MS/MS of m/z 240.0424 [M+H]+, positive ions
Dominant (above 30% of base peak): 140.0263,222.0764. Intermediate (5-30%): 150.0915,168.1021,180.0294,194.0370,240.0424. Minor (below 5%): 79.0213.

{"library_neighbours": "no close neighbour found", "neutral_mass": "239.0349", "formula": "C11H10ClNO3", "neutral_losses": "CH2O2 (formic acid (or H2O + CO)) to 194.0370", "smiles": "O=C(O)C1CC(=O)N(c2cccc(Cl)c2)C1", "instrument": "Orbitrap ID-X", "collision_energy": "NCE 30%"}
